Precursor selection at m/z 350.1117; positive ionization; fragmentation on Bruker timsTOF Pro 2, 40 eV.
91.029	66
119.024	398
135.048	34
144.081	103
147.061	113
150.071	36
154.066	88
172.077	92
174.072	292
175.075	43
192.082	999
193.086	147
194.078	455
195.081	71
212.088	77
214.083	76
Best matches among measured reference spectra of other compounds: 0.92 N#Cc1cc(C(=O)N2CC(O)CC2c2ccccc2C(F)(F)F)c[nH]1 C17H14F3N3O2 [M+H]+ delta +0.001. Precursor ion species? [M+H]+. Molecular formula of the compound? C17H14F3N3O2. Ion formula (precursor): C17H15F3N3O2+. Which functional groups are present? amide, alcohol, nitrile, benzene ring, pyrrolidine, trifluoromethyl. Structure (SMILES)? N#Cc1c[nH]c(C(=O)N2CC(O)CC2c2ccccc2C(F)(F)F)c1.
